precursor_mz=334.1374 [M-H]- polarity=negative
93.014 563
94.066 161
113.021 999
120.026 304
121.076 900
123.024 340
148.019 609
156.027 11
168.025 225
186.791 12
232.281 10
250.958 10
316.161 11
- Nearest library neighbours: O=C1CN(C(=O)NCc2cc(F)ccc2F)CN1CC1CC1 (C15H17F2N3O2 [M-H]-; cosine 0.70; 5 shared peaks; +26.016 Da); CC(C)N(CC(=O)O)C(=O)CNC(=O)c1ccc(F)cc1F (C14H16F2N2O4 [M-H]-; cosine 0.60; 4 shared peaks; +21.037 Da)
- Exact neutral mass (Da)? 335.1445
- Formulas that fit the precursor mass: C17H19F2N3O2 (+0.4 ppm), C14H23ClF5N (+2.3 ppm), C15H18F5N3 (+7.7 ppm), C15H21N5O2S (+9.2 ppm); 44 CHNOPSFCl formulas within 10 ppm
- Identify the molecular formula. C17H19F2N3O2
- Elucidated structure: CC1Cc2c(nn(C)c2C(=O)NCc2cc(F)ccc2F)C(C)O1
- Common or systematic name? rac-(5R,7S)-N-[(2,5-difluorophenyl)methyl]-2,5,7-trimethyl-2H,4H,5H,7H-pyrano[3,4-c]pyrazole-3-carboxamide
- Which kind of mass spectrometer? Bruker timsTOF Pro 2
- CE: 40 eV
- CCS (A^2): 191.0
